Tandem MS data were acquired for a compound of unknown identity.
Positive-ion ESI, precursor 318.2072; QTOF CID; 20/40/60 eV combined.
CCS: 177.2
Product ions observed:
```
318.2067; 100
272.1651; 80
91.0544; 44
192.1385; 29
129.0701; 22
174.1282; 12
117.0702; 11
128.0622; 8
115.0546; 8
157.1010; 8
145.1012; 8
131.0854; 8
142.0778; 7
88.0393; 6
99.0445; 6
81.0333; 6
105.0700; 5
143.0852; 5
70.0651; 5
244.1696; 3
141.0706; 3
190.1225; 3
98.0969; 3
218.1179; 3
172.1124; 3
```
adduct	[M+H]+
fragments	272.1651 C17H22NO2+; 192.1385 C12H18NO+; 174.1282 C12H16N+; 129.0701 C10H9+; 91.0544 C7H7+
neutral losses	C2H6O (ethanol) to 272.1651
diagnostic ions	91.0544 = benzyl/tropylium
formula	C19H27NO3
rdbe	7
smiles	CCOC1CC(C(=O)N2CCC(c3ccccc3)C(CO)C2)C1
